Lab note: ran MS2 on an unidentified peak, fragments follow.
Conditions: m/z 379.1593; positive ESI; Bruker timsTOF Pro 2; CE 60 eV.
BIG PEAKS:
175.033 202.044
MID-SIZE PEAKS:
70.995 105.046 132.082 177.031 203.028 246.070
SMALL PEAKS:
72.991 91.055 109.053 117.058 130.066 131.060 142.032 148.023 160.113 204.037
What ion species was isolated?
[M+H]+
Main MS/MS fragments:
202.044 C10H8N3S+, 175.033 C9H7N2S+, 132.082 C9H10N+
Can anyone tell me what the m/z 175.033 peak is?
C9H7N2S+
From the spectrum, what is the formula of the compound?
C21H22N4OS
Index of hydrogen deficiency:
13
Substructures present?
amide; aniline nitrogen; benzene ring; pyridine; thiazole
Resolved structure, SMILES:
O=C(Cc1csc(-c2cccnc2)n1)NCCN1CCCc2ccccc21
Compound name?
2-[2-(pyridin-3-yl)-1,3-thiazol-4-yl]-N-[2-(1,2,3,4-tetrahydroquinolin-1-yl)ethyl]acetamide
